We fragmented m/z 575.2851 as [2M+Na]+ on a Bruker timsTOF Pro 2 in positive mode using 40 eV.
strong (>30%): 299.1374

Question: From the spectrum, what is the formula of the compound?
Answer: C15H20N2O3
Question: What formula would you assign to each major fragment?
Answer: 299.1374 C15H20N2NaO3+
